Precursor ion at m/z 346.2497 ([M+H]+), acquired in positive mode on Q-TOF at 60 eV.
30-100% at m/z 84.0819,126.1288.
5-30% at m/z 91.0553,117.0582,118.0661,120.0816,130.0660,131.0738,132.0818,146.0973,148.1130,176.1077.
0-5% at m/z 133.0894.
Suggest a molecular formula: C20H31N3O2. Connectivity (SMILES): C1CCN(C(C)C)C(C(=O)NCc2ccccc2N2CCOCC2)C1.
